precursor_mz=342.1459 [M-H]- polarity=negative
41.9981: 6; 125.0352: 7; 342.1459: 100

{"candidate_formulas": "C18H21N3O4 (-0.1 ppm), C18H27ClFNS (-1.5 ppm), C15H25ClF3NO2 (+1.7 ppm), C14H25F3NO3P (+2.2 ppm), C12H27Cl2N5O2 (-2.9 ppm); 26 CHNOPSFCl formulas within 5 ppm", "formula": "C18H21N3O4", "fragments": "125.0352 C5H5N2O2-; 41.9981 CNO-", "groups": "amide; benzene ring; morpholine; pyrimidine", "smiles": "Cc1[nH]c(=O)[nH]c(=O)c1CCC(=O)N1CCOCC1c1ccccc1", "instrument": "Orbitrap ID-X", "collision_energy": "NCE 20%"}
